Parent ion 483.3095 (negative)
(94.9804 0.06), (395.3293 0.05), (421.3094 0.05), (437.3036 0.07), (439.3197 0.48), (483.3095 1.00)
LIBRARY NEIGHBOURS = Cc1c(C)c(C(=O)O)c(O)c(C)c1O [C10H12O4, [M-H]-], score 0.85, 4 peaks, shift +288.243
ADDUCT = [M-H]-
FORMULA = C30H44O5
NEUTRAL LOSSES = CO2 (carbon dioxide) to 439.3197, CH2O2 (formic acid (or H2O + CO)) to 437.3036
SMILES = C=C(C)C1CCC2(C(=O)O)CCC3(C(=O)O)C(CCC4C5(C)CCC(=O)C(C)(C)C5CCC43C)C12
INSTRUMENT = Orbitrap ID-X
COLLISION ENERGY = stepped or merged NCE 20/45/60
